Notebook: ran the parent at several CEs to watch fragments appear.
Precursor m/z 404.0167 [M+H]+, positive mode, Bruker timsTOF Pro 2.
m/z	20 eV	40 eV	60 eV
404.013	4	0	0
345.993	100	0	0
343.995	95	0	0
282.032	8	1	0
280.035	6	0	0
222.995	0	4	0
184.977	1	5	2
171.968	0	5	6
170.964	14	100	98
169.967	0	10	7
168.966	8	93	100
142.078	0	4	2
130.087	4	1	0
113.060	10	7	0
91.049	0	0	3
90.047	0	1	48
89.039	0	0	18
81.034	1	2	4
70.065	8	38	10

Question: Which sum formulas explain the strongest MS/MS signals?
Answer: 343.995 C13H15BrNO3S+, 168.966 C7H6Br+, 90.047 C7H6+, 89.039 C7H5+, 70.065 C4H8N+
Question: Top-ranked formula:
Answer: C15H18BrNO5S
Question: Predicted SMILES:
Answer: COC(=O)C(NC(=O)CS(=O)(=O)Cc1cccc(Br)c1)C1CC1
